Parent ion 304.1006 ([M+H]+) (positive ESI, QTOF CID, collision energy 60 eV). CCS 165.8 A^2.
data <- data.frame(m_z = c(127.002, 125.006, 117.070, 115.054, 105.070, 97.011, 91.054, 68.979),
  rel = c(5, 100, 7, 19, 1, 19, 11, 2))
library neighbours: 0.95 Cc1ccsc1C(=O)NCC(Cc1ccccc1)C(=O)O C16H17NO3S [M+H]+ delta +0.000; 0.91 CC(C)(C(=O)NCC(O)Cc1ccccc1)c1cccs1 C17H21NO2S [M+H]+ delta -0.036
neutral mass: 303.0929
formula: C16H17NO3S
smiles: Cc1ccc(C(=O)NCC(Cc2ccccc2)C(=O)O)s1
